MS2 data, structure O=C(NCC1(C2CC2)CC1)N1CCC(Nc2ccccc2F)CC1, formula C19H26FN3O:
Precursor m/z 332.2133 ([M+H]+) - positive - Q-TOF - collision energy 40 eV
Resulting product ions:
84.081 14 C5H10N+
97.040 3 C4H5N2O+
110.060 2 C6H8NO+
122.041 25 C7H5FN+
124.056 3 C7H7FN+
137.064 5 C8H8FN+
148.057 2 C9H7FN+
150.072 35 C9H9FN+
176.088 7 C11H11FN+
193.078 100 C10H10FN2O+
CCS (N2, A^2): 181.4
